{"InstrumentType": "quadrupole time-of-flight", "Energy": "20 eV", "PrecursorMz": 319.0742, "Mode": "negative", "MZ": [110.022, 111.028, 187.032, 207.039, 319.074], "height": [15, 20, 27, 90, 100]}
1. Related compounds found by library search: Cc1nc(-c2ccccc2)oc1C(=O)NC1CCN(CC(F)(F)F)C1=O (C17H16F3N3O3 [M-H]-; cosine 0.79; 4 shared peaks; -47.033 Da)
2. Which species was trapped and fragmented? [M-H]-
3. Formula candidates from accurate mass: C13H15F3N2O2S (+2.6 ppm), C12H20ClF3O2S (-3.1 ppm), C12H17FN2O5S (-8.6 ppm), C8H18FN2O8P (+9.4 ppm); 78 CHNOPSFCl formulas within 10 ppm
4. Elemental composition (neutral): C13H15F3N2O2S
5. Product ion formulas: 207.039 C7H6F3N2O2-; 187.032 C7H5F2N2O2-; 111.028 C6H7S-
6. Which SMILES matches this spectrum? CCc1ccsc1C(=O)NC1CCN(CC(F)(F)F)C1=O
7. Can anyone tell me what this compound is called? 3-ethyl-N-[2-oxo-1-(2,2,2-trifluoroethyl)pyrrolidin-3-yl]thiophene-2-carboxamide
